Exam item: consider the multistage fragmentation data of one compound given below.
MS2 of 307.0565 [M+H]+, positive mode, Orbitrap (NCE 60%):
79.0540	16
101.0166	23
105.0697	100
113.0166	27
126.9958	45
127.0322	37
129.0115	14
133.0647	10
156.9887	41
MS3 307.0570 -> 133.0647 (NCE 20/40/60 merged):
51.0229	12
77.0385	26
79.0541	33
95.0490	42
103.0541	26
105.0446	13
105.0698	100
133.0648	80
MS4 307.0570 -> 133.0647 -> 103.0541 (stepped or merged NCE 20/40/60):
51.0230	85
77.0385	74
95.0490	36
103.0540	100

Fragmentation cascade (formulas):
C14H15N2O2S2+ -(C5H6N2OS2)-> C9H9O+ -(CH2O)-> C8H7+
State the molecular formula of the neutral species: C14H14N2O2S2
Deduced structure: CCOc1ccccc1C1SCC(=O)N1c1nccs1
